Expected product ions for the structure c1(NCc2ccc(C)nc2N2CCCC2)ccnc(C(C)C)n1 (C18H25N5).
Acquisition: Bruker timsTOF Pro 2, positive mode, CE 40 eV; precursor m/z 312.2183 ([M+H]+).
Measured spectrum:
#peak_mz | Relative
77.039 | 3
79.055 | 2
106.066 | 24
146.096 | 2
147.092 | 2
160.100 | 5
173.108 | 5
175.123 | 100
